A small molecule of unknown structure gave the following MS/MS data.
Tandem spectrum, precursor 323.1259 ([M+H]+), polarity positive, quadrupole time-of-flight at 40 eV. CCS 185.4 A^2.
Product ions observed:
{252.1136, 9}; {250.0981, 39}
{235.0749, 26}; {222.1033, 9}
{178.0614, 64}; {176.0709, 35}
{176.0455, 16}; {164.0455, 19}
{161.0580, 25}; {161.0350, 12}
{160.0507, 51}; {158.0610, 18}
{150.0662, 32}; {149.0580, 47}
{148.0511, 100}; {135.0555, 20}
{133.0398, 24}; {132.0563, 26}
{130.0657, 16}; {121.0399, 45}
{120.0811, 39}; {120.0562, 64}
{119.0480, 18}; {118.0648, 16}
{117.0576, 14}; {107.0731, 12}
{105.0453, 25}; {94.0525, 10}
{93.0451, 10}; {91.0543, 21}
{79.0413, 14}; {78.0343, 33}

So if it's [M+H]+, the molecule itself is 323.1259 - 1.0073 = 322.1186 Da.
Of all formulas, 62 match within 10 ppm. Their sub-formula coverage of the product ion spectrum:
C13H15FN6O3 -1.1 ppm, 100%
C16H14N6O2 +2.5 ppm, 100%
C14H19N4O3P -2.6 ppm, 99%
Tie-break: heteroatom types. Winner C16H14N6O2 (+2.5 ppm, RDBE 13); runner-up C13H15FN6O3 needs more element kinds.
Key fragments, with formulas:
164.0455 C7H6N3O2+, loss of C9H9N3
148.0511 C7H6N3O+, loss of C9H9N3O
133.0398 C7H5N2O+, loss of C9H10N4O
121.0399 C6H5N2O+, loss of C10H10N4O
120.0562 C6H6N3+, loss of C10H9N3O2
105.0453 C6H5N2+, loss of C10H10N4O2
94.0525 C5H6N2+, loss of C11H9N4O2
91.0543 C7H7+, loss of C9H8N6O2
78.0343 C5H4N+, loss of C11H11N5O2
Pretty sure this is 3-[1-(3-methylphenyl)-1H-1,2,3-triazole-4-amido]pyridine-4-carboxamide, C16H14N6O2, SMILES Cc1cccc(-n2cc(C(=O)Nc3cnccc3C(N)=O)nn2)c1.
